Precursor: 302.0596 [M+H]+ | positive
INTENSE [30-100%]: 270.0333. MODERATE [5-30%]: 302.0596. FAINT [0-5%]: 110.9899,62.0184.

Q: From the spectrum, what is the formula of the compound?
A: C14H11N3O3S
Q: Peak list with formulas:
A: 270.0333 C13H8N3O2S+
Q: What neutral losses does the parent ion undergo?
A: CH4O (methanol) to 270.0333
Q: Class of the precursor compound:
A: Organoheterocyclic compounds > Benzimidazoles
Q: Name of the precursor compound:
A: nocodazole
Q: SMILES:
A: COC(=O)Nc1nc2ccc(C(=O)c3cccs3)cc2[nH]1
Q: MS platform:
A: Orbitrap ID-X
Q: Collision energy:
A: 30% (normalized)
